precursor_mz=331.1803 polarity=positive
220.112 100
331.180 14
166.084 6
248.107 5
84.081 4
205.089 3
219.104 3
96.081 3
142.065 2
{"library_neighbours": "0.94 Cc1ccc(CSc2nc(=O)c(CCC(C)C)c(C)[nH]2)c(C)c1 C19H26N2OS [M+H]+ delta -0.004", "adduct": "[M+H]+", "candidate_formulas": "C14H23F5N2O (-0.1 ppm), C22H22N2O (-0.6 ppm), C12H28F2N4S2 (+2.1 ppm), C12H28FN2O5P (+3.1 ppm), C15H19FN8 (+4.1 ppm); 18 CHNOPSFCl formulas within 5 ppm", "formula": "C22H22N2O", "rdbe": "13", "groups": "amide; benzene ring; pyridine; piperidine", "smiles": "c1ccc(-c2cc(C(=O)N3CCCCC3)c3cc(C)ccc3n2)cc1", "instrument": "Orbitrap ID-X", "collision_energy": "60% (normalized)"}
